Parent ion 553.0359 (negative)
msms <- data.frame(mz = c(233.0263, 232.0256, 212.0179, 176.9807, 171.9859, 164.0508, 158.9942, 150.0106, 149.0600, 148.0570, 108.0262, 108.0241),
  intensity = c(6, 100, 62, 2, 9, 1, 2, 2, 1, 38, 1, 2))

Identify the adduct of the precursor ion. [2M-H]-. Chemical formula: C10H9F2NO4S. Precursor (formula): C20H17F4N2O8S2-. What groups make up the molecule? carboxylic acid; sulfonamide; benzene ring; aryl fluoride. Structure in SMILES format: O=C(O)c1c(F)ccc(S(=O)(=O)NC2CC2)c1F. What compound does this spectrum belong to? 3-(cyclopropylsulfamoyl)-2,6-difluorobenzoic acid. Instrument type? Bruker timsTOF Pro 2. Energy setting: 40 eV. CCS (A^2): 203.3.
